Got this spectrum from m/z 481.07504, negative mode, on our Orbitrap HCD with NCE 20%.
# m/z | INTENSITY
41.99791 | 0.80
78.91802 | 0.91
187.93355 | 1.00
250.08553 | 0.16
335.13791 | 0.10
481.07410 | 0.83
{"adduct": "[M-H]-", "neutral_mass": "482.0841", "formula": "C24H23BrN2O4", "rdbe": "14", "smiles": "CCOc1ccc(C(CNC(=O)c2ccc(Br)o2)c2c[nH]c3ccccc23)cc1OC"}
